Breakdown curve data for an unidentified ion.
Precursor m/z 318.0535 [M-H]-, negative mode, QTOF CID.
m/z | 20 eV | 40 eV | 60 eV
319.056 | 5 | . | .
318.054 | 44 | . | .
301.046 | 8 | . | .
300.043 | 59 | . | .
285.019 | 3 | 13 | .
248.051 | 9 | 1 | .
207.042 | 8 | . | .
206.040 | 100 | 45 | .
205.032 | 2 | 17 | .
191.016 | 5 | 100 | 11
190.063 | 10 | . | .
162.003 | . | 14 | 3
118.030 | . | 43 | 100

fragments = 300.043 C12H9F3N3OS-, 285.019 C11H6F3N3OS-, 206.040 C9H8N3OS-
formula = C12H12F3N3O2S
smiles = COc1ccc(-c2nnc(SCC(O)C(F)(F)F)[nH]2)cc1
